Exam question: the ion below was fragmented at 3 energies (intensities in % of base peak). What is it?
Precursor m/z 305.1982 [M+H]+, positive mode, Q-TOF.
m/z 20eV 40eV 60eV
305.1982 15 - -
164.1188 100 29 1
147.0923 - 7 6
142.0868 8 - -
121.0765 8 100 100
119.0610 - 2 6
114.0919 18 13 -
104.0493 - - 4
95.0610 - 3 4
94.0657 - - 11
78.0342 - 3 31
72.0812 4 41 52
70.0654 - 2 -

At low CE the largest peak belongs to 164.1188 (C9H14N3+); by high CE, 121.0765 (C7H9N2+) is largest.
fragments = 164.1188 C9H14N3+, 121.0765 C7H9N2+, 114.0919 C6H12NO+, 94.0657 C6H8N+, 78.0342 C5H4N+, 72.0812 C4H10N+
formula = C16H24N4O2
smiles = CC(=O)NC(C(=O)N1CCN(c2ccccn2)CC1)C(C)C
